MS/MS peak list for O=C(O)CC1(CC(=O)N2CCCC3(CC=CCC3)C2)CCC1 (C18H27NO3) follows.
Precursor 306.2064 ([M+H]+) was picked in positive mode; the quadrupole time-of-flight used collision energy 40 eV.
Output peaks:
178.123:100
288.196:61
260.201:56
150.128:47
152.144:38
93.070:34
86.061:17
107.086:16
Ion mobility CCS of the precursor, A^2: 171.3
